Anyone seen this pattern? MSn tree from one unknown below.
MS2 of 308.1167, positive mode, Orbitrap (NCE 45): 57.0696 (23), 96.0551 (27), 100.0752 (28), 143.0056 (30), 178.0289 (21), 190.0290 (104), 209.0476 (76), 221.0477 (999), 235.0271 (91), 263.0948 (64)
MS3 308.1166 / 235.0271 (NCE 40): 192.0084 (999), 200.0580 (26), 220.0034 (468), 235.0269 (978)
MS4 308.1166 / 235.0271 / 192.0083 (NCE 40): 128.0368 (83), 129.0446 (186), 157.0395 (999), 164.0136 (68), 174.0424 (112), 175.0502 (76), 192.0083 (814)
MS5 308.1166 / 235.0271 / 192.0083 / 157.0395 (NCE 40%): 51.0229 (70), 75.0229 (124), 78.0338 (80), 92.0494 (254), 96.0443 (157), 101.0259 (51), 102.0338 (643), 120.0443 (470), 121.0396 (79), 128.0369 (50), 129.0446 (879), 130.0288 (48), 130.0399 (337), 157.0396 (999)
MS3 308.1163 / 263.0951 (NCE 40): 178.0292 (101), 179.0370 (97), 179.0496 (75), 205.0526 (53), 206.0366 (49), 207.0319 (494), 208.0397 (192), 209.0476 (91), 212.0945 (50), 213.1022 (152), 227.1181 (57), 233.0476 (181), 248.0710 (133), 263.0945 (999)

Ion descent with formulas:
C15H19ClN3O2+, minus CH3NO gives C14H16ClN2O+
Precursor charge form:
[M+H]+
Formula:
C15H18ClN3O2
Any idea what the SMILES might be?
COc1ccc2ncc(Cl)c(NCC(C)(C)C(N)=O)c2c1
